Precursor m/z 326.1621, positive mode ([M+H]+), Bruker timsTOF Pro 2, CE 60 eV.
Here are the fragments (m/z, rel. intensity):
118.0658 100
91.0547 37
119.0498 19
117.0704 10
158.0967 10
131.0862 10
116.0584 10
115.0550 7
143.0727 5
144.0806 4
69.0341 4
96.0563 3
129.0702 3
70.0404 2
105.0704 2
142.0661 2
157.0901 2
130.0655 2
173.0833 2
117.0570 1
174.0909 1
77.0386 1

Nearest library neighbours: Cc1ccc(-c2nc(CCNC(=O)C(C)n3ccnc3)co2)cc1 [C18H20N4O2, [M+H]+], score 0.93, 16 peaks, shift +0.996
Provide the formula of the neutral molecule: C17H19N5O2
Formula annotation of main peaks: 158.0967 C11H12N+, 144.0806 C10H10N+, 143.0727 C10H9N+, 118.0658 C8H8N+, 91.0547 C7H7+
Report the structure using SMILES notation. Cc1ccc(-c2nc(CCNC(=O)C(C)n3cncn3)co2)cc1
Compound: N-{2-[2-(4-methylphenyl)-1,3-oxazol-4-yl]ethyl}-2-(1H-1,2,4-triazol-1-yl)propanamide
